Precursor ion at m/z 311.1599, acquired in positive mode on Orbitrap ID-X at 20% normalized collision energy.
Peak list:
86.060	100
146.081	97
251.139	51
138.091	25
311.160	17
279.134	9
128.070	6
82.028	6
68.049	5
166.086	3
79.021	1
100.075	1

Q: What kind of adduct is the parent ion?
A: [M+H]+
Q: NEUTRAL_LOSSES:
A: CH4O (methanol) to 279.134
Q: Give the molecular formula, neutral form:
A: C15H22N2O5
Q: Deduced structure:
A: COC(=O)C1CC(O)CN1C(=O)C(c1cc(C)no1)C(C)C
